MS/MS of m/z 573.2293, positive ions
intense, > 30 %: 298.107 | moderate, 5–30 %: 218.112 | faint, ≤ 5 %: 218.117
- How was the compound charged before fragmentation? [2M+Na]+
- Which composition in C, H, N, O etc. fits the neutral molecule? C12H21NO4S
- Give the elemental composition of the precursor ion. C24H42N2NaO8S2+
- Instrument: Bruker timsTOF Pro 2
- CE: stepped 20/40/60 eV
- CCS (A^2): 227.4
